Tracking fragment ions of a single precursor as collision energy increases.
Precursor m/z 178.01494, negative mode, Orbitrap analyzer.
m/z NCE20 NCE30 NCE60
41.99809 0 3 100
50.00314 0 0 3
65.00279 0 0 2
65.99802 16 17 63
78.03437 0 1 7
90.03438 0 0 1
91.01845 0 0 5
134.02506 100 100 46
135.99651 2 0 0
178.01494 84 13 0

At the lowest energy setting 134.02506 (C7H4NO2-) is the base peak; at the highest, 41.99809 (CNO-) is.
- Precursor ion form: [M-H]-
- what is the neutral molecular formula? C8H5NO4
- Write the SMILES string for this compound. O=C(O)c1ccc2[nH]c(=O)oc2c1
